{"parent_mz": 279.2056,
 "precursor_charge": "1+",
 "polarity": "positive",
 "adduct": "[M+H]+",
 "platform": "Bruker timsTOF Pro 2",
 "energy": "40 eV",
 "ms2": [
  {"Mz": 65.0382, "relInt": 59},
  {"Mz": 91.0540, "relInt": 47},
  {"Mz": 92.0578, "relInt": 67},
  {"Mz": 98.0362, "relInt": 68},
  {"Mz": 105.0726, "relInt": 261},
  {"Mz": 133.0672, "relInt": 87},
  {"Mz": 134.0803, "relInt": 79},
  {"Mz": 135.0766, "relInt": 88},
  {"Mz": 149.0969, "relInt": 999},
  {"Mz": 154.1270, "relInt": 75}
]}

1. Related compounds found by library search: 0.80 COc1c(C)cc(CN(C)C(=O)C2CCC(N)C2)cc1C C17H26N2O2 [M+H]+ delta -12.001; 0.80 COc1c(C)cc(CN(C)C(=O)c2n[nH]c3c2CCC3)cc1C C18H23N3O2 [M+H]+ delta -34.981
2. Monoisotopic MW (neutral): 278.1994
3. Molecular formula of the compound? C16H26N2O2
4. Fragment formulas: 149.0969 C10H13O+; 133.0672 C9H9O+; 105.0726 C8H9+
5. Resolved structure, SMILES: CC(C)C(N)C(=O)N(C)Cc1cc(C)c(OC)c(C)c1
